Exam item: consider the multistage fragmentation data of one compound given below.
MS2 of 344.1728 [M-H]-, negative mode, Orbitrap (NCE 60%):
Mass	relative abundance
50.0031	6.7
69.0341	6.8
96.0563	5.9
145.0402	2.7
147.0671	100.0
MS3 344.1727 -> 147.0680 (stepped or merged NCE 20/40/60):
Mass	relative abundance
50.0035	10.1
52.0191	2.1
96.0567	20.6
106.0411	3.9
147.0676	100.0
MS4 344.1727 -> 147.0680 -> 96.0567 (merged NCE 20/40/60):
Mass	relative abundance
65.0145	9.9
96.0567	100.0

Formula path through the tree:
C17H22N5O3- -(C10H15NO3)-> C7H7N4- -(C3HN)-> C4H6N3-
- Candidate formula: C17H23N5O3
- Any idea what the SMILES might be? C1CC2(CCO1)CN(C(=O)Nc1ccnc3cc(C)nn13)CC(C)O2
